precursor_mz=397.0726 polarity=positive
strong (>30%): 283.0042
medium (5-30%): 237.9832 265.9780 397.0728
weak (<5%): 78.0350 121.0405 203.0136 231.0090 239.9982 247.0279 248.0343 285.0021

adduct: [M+H]+
formula: C18H18Cl2N2O4
fragments: 283.0042 C12H9Cl2N2O2+, 265.9780 C12H6Cl2NO2+, 237.9832 C11H6Cl2NO+, 121.0405 C6H5N2O+
smiles: CC(C)(CCC(=O)O)NC(=O)c1ccc(Oc2cccc(Cl)c2Cl)nc1
instrument: Bruker timsTOF Pro 2
collision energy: 40 eV
ccs: 194.5
